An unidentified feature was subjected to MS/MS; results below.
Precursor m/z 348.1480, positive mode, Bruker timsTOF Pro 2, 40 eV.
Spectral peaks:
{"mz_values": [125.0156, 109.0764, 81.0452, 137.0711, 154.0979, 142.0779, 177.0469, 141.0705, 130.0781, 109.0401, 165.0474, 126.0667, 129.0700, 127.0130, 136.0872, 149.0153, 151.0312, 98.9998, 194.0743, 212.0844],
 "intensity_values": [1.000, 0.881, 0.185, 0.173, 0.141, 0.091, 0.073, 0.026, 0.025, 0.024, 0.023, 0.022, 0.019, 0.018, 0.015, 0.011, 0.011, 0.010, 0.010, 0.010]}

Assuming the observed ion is [M+H]+, M is 348.1480 - 1.0073 = 347.1407 Da.
Accurate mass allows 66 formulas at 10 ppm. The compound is C18H22ClN3O2 (+1.9 ppm, 9 rings plus double bonds).
Can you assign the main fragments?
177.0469 C11H10Cl+, loss of C7H13N3O2
154.0979 C7H12N3O+, loss of C11H11ClO
142.0779 C11H10+, loss of C7H13ClN3O2
137.0711 C7H9N2O+, loss of C11H14ClNO
125.0156 C7H6Cl+, loss of C11H17N3O2; chlorobenzyl
109.0764 C6H9N2+, loss of C12H14ClNO2
81.0452 C4H5N2+, loss of C14H18ClNO2
Which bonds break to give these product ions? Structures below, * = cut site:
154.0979 *NC(=O)Cc1cnn(CC)c1
137.0711 *C(=O)Cc1cnn(CC)c1
125.0156 *Cc1ccc(Cl)cc1
109.0764 *Cc1cnn(CC)c1
Solution: N-{3-[(4-chlorophenyl)methyl]oxolan-3-yl}-2-(1-ethyl-1H-pyrazol-4-yl)acetamide (C18H22ClN3O2), SMILES CCn1cc(CC(=O)NC2(Cc3ccc(Cl)cc3)CCOC2)cn1.
